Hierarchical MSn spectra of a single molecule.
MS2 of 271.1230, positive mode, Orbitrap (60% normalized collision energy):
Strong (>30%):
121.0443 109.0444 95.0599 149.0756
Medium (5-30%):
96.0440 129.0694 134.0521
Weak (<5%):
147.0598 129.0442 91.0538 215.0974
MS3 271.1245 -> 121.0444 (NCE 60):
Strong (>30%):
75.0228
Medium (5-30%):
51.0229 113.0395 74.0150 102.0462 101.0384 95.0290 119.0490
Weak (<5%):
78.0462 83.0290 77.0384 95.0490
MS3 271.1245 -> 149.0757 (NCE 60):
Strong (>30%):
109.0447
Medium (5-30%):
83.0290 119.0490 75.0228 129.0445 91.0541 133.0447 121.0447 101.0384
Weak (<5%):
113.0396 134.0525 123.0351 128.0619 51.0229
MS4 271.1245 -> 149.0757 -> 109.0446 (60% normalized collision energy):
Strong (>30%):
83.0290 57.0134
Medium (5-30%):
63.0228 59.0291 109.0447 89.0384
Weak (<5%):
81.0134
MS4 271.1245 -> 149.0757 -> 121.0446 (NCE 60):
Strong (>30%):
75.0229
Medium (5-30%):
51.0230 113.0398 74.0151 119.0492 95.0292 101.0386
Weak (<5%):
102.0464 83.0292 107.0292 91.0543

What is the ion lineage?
C16H16FN2O+ -(C8H10N2O)-> C8H6F+
C16H16FN2O+ -(C6H6N2O)-> C10H10F+ -(C3H4)-> C7H6F+
C16H16FN2O+ -(C6H6N2O)-> C10H10F+ -(C2H4)-> C8H6F+
1. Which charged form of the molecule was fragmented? [M+H]+
2. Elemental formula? C16H15FN2O
3. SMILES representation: O=C(Nc1ccncc1)C1(c2ccc(F)cc2)CCC1
